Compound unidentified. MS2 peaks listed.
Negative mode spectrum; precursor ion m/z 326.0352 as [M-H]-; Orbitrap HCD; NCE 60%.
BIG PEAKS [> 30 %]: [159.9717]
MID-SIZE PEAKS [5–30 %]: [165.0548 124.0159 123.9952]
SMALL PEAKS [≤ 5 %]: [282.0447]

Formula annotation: C15H15Cl2NO3. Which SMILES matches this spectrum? O=C(O)C1C2CCC(C2)C1C(=O)Nc1ccc(Cl)c(Cl)c1.
